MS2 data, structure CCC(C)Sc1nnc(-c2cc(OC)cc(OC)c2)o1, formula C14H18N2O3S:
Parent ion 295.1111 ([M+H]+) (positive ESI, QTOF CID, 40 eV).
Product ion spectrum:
165.055:100 163.064:53 122.037:52[C7H6O2+] 137.060:52[C8H9O2+] 196.043:14 77.040:13[C6H5+] 107.050:12[C7H7O+] 181.074:12
CCS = 171.5
